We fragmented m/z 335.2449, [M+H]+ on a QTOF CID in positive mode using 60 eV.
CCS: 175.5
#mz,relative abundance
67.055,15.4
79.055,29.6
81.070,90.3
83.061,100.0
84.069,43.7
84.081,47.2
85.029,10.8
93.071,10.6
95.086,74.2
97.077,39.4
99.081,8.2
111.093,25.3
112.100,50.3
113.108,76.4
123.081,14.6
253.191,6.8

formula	C18H30N4O2
smiles	O=C(CCC1CCC(C)O1)N1CCN(CC)C(c2nccn2C)C1
name	1-[4-ethyl-3-(1-methyl-1H-imidazol-2-yl)piperazin-1-yl]-3-(5-methyloxolan-2-yl)propan-1-one
